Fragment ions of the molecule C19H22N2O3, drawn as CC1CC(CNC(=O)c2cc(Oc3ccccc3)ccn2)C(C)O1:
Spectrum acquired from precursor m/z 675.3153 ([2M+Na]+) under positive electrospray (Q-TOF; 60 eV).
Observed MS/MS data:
Large	349.153 [C19H22N2NaO3+]
Ion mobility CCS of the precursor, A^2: 262.3
